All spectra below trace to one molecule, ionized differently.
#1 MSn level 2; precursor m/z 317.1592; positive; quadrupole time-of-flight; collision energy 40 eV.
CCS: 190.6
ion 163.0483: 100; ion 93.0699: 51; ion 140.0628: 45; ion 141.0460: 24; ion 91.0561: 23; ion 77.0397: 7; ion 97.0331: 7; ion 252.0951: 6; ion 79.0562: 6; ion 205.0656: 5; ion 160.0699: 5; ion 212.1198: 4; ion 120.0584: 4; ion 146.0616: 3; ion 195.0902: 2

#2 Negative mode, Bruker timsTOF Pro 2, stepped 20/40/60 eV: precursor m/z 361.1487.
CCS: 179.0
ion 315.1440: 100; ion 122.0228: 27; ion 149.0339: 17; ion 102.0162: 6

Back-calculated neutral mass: 316.1519 from 317.1592 as [M+H]+; 316.1505 from 361.1487 as [M+HCOO]-.
Which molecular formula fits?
C14H19F3N4O
What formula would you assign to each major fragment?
from the [M+H]+ precursor, 252.0951 C12H12F2N3O+; 205.0656 C10H8FN3O+; 163.0483 C6H6F3N2+; 93.0699 C7H9+
Structure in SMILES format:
Cn1ncc(C(F)(F)F)c1CNC(=O)C1CC2CC(N)C2C1
